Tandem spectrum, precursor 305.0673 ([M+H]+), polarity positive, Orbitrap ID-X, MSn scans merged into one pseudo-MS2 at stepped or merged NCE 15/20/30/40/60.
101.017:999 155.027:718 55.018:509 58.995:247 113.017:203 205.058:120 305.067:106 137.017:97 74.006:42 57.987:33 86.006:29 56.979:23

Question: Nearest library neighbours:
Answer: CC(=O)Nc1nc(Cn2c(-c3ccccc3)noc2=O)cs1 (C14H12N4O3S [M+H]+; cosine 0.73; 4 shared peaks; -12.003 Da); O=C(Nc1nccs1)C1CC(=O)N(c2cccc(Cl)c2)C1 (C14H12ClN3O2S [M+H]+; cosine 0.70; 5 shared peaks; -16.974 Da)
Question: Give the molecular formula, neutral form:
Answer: C11H11F3N4OS
Question: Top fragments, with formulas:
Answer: 205.058 C8H8F3N2O+; 155.027 C6H7N2OS+; 137.017 C6H5N2S+; 113.017 C4H5N2S+; 101.017 C3H5N2S+; 55.018 C3H3O+
Question: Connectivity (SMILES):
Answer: Cc1cc(C(F)(F)F)nn1CCC(=O)Nc1nccs1
